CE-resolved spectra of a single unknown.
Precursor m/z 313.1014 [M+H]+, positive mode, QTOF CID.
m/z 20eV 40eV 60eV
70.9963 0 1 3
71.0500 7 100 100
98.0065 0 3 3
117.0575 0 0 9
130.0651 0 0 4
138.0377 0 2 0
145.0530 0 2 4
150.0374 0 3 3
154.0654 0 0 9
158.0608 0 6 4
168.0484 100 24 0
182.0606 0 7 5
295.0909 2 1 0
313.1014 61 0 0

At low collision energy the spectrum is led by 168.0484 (C8H10NOS+); at high energy, 71.0500 (C4H7O+) takes over.
1. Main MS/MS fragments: 168.0484 C8H10NOS+; 71.0500 C4H7O+
2. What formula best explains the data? C17H16N2O2S
3. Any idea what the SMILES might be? c1cnc2c(OCc3csc(C4CCCO4)n3)cccc2c1
